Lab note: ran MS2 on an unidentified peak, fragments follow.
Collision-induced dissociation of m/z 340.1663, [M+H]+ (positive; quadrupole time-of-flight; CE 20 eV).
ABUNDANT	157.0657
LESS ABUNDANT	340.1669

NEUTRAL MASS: 339.1583
PRECURSOR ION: C19H22N3O3+
FRAGMENTS: 157.0657 C11H9O+
FORMULA: C19H21N3O3
RDBE: 11
GROUPS: amide, benzene ring, morpholine
SMILES: Cc1nnc(C2CN(C(=O)c3ccc4c(c3)CCC=C4)CC(C)O2)o1
NAME: (2R,6R)-4-(7,8-dihydronaphthalene-2-carbonyl)-2-methyl-6-(5-methyl-1,3,4-oxadiazol-2-yl)morpholine
